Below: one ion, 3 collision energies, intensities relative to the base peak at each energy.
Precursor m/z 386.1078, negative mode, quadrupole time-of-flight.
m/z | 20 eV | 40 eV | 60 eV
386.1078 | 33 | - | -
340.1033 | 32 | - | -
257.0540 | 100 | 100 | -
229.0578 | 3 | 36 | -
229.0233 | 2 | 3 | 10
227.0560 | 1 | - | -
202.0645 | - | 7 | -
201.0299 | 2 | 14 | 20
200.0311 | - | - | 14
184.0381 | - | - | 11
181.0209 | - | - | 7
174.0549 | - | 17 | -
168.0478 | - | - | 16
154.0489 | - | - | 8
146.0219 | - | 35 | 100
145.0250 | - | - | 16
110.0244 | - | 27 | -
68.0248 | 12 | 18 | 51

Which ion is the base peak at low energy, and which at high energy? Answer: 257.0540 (C11H8F3N2O2-) and 146.0219 (C6H3F3N-), respectively.
Adduct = [M+HCOO]-
Formula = C14H14F3N5O2
Name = 3-[(1H-1,2,3-triazol-1-yl)methyl]-1-[5-(trifluoromethyl)pyridine-2-carbonyl]pyrrolidin-3-ol
Smiles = O=C(c1ccc(C(F)(F)F)cn1)N1CCC(O)(Cn2ccnn2)C1
